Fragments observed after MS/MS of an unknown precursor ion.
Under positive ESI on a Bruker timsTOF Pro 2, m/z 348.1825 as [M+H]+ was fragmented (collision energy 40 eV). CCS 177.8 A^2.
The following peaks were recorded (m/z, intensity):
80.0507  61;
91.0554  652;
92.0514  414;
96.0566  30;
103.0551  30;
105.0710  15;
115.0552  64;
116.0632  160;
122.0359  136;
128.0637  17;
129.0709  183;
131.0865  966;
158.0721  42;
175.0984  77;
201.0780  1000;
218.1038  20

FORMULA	C20H21N5O
SMILES	O=C(NCC1CC1c1ccccc1)Nc1ccn(Cc2ccncc2)n1
